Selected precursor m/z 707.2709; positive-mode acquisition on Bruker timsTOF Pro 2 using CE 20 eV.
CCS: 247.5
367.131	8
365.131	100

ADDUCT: [2M+Na]+
FORMULA: C16H23FN2O3S
